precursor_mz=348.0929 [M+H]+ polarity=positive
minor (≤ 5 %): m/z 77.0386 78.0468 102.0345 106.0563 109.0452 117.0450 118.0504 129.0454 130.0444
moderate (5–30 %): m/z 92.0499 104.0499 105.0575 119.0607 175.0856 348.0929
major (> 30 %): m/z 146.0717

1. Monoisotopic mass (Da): 347.0852
2. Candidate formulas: C15H14FN5O2S (+1.2 ppm), C10H17F4N5S2 (-1.5 ppm), C12H18ClF4N3S (+2.9 ppm), C19H19Cl2NO (+3.6 ppm), C12H12F3N5O4 (+4.3 ppm); 83 CHNOPSFCl formulas within 10 ppm
3. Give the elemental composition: C15H14FN5O2S
4. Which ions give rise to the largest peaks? 104.0499 C7H6N+
5. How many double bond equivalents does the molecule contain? 11
6. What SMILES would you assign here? c1(C)c(F)cccc1S(=O)(=O)Nc1cc(-n2cnnn2)ccc1C
7. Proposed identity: 3-fluoro-2-methyl-N-[2-methyl-5-(1H-1,2,3,4-tetrazol-1-yl)phenyl]benzene-1-sulfonamide
8. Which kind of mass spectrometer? Bruker timsTOF Pro 2
9. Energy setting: stepped 20/40/60 eV
10. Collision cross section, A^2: 183.7
